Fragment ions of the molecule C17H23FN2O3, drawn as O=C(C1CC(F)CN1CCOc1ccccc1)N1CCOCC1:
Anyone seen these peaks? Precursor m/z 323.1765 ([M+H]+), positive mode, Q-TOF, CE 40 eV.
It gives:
+++ [30-100%]:
208.1138 [C12H15FNO+]
++ [5-30%]:
93.0705, 94.0658, 100.0564 [C5H7FN+], 115.0799 [C6H10FN+], 121.0656, 188.1078 [C9H15FNO2+]
+ [0-5%]:
77.0390 [C6H5+], 88.0558 [C4H7FN+], 91.0550, 103.0550 [C5H8FO+], 114.0722 [C6H9FN+]
